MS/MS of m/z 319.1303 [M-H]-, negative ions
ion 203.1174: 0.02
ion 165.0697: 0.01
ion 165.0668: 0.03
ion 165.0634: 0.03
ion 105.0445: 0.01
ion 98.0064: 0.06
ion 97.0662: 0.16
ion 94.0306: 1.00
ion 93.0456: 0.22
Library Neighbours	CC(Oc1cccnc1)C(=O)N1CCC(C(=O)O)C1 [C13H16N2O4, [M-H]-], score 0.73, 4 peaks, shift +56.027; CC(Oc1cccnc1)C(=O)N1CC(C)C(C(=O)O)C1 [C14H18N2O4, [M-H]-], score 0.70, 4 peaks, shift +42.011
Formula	C16H20N2O5
Fragments	165.0668 C8H9N2O2-, 97.0662 C6H9O-, 94.0306 C5H4NO-
Groups	carboxylic acid; amide; pyridine; pyrrolidine
Smiles	CC(Oc1cccnc1)C(=O)N1CC2COCCC2(C(=O)O)C1
Instrument	Bruker timsTOF Pro 2
Collision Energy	40 eV
Ccs	176.1
